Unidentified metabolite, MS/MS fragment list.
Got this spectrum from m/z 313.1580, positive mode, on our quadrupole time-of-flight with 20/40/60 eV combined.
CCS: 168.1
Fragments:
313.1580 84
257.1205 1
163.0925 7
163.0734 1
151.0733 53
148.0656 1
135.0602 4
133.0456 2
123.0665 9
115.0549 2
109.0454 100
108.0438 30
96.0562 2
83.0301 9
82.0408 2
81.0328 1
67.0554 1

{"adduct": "[M+H]+", "neutral_mass": "312.1499", "precursor_ion": "C16H18FN6+", "fragments": "163.0925 C11H12F+; 151.0733 C5H7N6+; 109.0454 C7H6F+", "diagnostic_ions": "109.0454 = fluorobenzyl", "formula": "C16H17FN6", "rdbe": "11", "groups": "aniline nitrogen, benzene ring, pyrimidine, aryl fluoride", "name": "N-{[1-(3-fluorophenyl)cyclobutyl]methyl}-3-methyl-3H-[1,2,3]triazolo[4,5-d]pyrimidin-7-amine", "smiles": "Cn1nnc2c(NCC3(c4cccc(F)c4)CCC3)ncnc21"}
